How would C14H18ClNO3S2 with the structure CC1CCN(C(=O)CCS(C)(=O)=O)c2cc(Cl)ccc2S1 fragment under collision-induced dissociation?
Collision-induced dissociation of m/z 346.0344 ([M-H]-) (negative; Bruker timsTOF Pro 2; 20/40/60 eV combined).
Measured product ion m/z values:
[63.963,2] O2S-;[78.986,10] CH3O2S-;[156.976,50];[157.984,5] C6H5ClNS-;[183.961,3] C7H3ClNOS-;[212.030,100] C10H11ClNS-;[266.042,37] C13H13ClNOS-;[346.032,8] C14H17ClNO3S2-
CCS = 174.7
